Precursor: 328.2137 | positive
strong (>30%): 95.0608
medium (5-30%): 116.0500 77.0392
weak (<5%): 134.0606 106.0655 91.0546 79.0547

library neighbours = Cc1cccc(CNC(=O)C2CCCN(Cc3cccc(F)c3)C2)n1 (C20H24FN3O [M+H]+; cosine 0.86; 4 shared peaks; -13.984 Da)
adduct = [M+H]+
formula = C18H25N5O
diagnostic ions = 77.0392 = phenyl
smiles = CNc1ccccc1C(=O)N1CCCN(Cc2cnn(C)c2)CC1
instrument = Bruker timsTOF Pro 2
collision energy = 60 eV
ccs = 176.7
